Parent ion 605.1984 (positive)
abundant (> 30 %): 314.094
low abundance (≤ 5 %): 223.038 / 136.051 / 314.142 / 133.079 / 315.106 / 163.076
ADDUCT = [2M+Na]+
NEUTRAL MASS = 291.1041
FORMULA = C14H17N3O2S
PRECURSOR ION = C28H34N6NaO4S2+
GROUPS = thioether; benzene ring
SMILES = O=c1[nH]nc(SCc2ccccc2)n1CC1CCCO1
INSTRUMENT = Bruker timsTOF Pro 2
COLLISION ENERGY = 60 eV
CCS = 243.0
